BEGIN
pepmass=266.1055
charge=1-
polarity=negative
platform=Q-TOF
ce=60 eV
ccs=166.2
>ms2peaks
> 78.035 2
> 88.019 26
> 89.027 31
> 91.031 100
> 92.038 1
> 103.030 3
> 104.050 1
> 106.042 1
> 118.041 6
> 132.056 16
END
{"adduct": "[M-H]-", "candidate_formulas": "C14H13N5O (+2.9 ppm), C9H13F4N5 (+7.7 ppm), C11H17N5OS (-9.8 ppm); 16 CHNOPSFCl formulas within 10 ppm", "formula": "C14H13N5O", "fragments": "91.031 C5H3N2-, 89.027 C6H3N-, 88.019 C6H2N-", "smiles": "c12ccc(C(=O)Nc3cncc(C)c3)cn1c(C)nn2"}
